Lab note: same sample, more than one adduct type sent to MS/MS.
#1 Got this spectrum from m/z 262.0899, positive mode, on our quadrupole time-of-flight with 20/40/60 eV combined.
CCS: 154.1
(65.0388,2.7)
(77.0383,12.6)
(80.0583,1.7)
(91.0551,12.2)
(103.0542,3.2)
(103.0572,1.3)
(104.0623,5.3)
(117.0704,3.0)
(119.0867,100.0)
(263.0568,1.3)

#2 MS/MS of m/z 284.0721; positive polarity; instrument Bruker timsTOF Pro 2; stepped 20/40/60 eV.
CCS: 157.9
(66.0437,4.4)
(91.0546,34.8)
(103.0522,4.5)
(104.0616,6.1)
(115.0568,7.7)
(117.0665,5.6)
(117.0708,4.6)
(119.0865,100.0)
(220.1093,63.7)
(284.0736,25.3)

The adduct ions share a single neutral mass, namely 261.0826 from 262.0899 as [M+H]+, 261.0829 from 284.0721 as [M+Na]+.
Which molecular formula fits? C14H15NO2S
Exercise: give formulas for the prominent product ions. from the [M+H]+ precursor, 119.0867 C9H11+; 104.0623 C8H8+; 103.0542 C8H7+; 91.0551 C7H7+; 77.0383 C6H5+
Give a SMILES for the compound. Cc1ccc(C)c(CS(=O)(=O)c2ccccn2)c1
Any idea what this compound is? 2-[(2,5-dimethylphenyl)methanesulfonyl]pyridine
